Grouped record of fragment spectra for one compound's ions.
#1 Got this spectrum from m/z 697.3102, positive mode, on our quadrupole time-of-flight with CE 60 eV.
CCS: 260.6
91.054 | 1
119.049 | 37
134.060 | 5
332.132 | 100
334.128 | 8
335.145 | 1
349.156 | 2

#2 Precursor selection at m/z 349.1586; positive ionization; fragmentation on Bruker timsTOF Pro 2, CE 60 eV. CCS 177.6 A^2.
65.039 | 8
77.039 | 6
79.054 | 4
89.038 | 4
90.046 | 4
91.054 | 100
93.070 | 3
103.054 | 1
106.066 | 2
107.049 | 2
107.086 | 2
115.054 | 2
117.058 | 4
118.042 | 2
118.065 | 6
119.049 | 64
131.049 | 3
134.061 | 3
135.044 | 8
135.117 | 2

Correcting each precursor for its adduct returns 348.1515 from 697.3102 as [2M+H]+; 348.1513 from 349.1586 as [M+H]+.
{"formula": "C18H24N2O3S", "fragments": "from the [M+H]+ precursor, 119.049 C8H7O+; 118.065 C8H8N+; 91.054 C7H7+; 89.038 C7H5+; 77.039 C6H5+", "smiles": "C12CC3CCC1(CS(=O)(=O)N2Cc1cccc(C(N)=O)c1)C3(C)C"}
